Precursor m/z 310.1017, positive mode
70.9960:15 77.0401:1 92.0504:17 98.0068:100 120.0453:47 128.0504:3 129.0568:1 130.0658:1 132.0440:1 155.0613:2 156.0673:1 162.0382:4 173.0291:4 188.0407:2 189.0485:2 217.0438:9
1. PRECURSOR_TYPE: [M+H]+
2. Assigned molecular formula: C17H15N3OS
3. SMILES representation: O=C(Nc1ccccc1)c1ccc(NCc2cscn2)cc1
4. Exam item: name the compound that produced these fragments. N-phenyl-4-{[(1,3-thiazol-4-yl)methyl]amino}benzamide
5. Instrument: Bruker timsTOF Pro 2
6. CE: 60 eV
7. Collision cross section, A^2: 178.2
